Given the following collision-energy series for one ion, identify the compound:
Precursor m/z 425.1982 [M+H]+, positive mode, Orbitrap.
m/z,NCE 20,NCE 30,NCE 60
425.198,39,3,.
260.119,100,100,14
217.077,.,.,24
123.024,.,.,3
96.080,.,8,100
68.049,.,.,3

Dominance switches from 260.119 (C14H15FN3O+) to 96.080 (C6H10N+) across the collision energy range.
Peak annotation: 260.119 C14H15FN3O+; 217.077 C12H10FN2O+; 96.080 C6H10N+. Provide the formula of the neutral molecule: C23H25FN4O3. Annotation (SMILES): CCOc1ccccc1NC(=O)CN1CCC(c2nnc(-c3ccc(F)cc3)o2)CC1.
